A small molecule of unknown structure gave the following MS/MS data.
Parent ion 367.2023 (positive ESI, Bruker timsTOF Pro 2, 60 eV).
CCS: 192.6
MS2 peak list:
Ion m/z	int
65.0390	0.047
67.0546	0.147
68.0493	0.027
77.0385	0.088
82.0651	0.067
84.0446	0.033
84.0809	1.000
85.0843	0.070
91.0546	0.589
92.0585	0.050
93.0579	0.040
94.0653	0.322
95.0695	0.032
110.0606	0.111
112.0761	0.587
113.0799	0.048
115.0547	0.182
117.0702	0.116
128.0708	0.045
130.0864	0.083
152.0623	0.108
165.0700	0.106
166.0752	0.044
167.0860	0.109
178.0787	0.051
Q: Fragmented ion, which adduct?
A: [M+H]+
Q: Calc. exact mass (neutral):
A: 366.1943
Q: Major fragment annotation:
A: 112.0761 C6H10NO+, 91.0546 C7H7+, 84.0809 C5H10N+
Q: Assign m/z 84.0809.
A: C5H10N+
Q: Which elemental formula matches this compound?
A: C22H26N2O3
Q: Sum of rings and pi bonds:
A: 11
Q: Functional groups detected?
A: carboxylic acid; urea; benzene ring; piperidine
Q: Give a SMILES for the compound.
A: O=C(O)C1CCN(C(=O)NCCC(c2ccccc2)c2ccccc2)CC1
